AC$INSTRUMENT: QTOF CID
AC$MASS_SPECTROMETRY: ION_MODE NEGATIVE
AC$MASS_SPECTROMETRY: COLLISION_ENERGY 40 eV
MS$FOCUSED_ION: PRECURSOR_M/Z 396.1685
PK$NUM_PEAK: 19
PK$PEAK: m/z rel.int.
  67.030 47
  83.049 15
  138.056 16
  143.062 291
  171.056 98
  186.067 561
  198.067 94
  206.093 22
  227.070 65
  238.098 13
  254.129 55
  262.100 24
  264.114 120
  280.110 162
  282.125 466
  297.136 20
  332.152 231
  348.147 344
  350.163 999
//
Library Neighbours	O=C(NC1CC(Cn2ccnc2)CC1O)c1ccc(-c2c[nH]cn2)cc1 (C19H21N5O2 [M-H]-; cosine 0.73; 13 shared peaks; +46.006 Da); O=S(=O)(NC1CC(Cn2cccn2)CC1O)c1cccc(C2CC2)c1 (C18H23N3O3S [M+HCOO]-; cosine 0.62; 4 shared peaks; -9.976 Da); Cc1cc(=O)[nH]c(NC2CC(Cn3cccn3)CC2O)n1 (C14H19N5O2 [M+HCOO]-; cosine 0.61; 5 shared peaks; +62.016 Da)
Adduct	[M+HCOO]-
Formula	C19H21N5O2
Fragments	350.163 C19H20N5O2-; 282.125 C16H16N3O2-; 186.067 C10H8N3O-
Smiles	O=C(NC1CC(Cn2cccn2)CC1O)c1cccc(-c2ccn[nH]2)c1
